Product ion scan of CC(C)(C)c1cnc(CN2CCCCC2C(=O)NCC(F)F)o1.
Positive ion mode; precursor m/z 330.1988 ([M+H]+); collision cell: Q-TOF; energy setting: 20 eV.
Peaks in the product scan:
m/z|norm. int.|Ion
84.082|33|C5H10N+
96.082|57|C6H10N+
138.092|206|
205.115|201|C9H15F2N2O+
221.166|999|
330.200|976|C16H26F2N3O2+
